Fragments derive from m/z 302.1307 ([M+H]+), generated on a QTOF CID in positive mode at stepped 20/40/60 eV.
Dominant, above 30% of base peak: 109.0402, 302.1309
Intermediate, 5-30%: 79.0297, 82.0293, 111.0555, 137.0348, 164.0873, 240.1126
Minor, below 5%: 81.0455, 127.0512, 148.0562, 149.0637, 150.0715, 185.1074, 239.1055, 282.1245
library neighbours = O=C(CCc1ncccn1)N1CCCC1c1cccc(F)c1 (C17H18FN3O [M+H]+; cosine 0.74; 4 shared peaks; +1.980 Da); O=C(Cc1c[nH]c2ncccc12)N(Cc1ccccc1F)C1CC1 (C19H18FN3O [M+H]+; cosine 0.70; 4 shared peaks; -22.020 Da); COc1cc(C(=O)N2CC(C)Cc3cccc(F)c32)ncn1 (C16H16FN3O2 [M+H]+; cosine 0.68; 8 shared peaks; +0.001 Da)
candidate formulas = C10H24ClN3O3S (+2.4 ppm), C16H16FN3O2 (+2.6 ppm), C19H15N3O (+6.3 ppm); 32 CHNOPSFCl formulas within 10 ppm
formula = C16H16FN3O2
smiles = COc1cncc(C(=O)N2CCCc3c(C)ccc(F)c32)n1
